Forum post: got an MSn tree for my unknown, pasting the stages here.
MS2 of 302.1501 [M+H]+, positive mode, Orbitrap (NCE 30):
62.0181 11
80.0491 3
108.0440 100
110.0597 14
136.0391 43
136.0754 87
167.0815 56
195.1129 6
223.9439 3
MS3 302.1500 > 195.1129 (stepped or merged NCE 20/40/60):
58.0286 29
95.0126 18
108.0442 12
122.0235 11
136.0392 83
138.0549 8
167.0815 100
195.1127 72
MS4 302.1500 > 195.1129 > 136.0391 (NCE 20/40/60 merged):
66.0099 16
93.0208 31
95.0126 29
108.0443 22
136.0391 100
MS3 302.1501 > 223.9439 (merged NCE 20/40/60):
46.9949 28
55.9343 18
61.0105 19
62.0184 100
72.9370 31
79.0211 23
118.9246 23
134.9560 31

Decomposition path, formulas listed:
C16H20N3O3+ -(C6H5NO)-> C10H15N2O2+ -(C3H9N)-> C7H6NO2+
formula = C16H19N3O3
smiles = CCOc1ncccc1CN(C)C(=O)c1ccc(OC)nc1
name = N-[(2-ETHOXYPYRIDIN-3-YL)METHYL]-6-METHOXY-N-METHYLPYRIDINE-3-CARBOXAMIDE
